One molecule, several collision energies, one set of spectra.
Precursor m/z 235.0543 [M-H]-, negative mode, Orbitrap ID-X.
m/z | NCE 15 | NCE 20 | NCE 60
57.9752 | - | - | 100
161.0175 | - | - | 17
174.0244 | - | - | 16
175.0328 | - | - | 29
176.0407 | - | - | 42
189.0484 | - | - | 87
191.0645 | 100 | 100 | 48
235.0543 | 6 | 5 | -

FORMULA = C11H12N2O2S
SMILES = CCc1nc(C)c2c(C)c(C(=O)O)sc2n1
